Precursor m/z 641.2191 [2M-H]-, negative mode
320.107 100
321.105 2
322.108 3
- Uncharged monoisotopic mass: 321.1132
- Elemental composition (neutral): C17H20ClNO3
- MS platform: Bruker timsTOF Pro 2
- Which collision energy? 20 eV
- Collision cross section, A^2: 243.6
